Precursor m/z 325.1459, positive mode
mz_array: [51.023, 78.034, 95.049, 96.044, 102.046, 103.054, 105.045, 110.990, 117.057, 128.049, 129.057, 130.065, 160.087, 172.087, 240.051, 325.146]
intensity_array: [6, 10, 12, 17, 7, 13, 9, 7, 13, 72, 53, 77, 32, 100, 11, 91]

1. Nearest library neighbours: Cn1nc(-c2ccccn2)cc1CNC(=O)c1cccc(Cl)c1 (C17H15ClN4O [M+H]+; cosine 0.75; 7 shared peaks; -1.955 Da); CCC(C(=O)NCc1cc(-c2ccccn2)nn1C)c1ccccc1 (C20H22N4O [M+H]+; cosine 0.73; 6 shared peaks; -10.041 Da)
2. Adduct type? [M+H]+
3. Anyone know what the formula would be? C18H17FN4O
4. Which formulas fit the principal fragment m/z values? 172.087 C10H10N3+; 160.087 C9H10N3+; 130.065 C9H8N+; 128.049 C9H6N+; 103.054 C8H7+
5. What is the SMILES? Cn1nc(-c2ccccn2)cc1CNC(=O)Cc1ccc(F)cc1
6. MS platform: Orbitrap ID-X, MSn scans merged into one pseudo-MS2
7. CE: stepped or merged NCE 20/40/45/60
